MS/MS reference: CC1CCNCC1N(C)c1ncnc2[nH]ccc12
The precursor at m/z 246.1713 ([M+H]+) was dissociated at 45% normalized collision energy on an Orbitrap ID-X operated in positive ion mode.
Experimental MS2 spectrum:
42.0336;4, 56.0491;38, 69.0694;21, 70.0647;8, 81.0692;5, 98.0959;98, 149.0817;100, 173.0820;10, 246.1712;60
